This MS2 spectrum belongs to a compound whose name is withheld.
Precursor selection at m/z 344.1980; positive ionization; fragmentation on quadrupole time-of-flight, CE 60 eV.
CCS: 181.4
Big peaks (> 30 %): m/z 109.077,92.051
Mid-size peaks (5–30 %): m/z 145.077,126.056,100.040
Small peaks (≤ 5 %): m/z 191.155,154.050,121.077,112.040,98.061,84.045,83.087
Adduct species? [M+H]+
Identify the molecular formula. C19H25N3O3
Connectivity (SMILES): C(CN1C(=O)CCC1=O)C(=O)N(c1ccc(C)cn1)C1CCCCC1
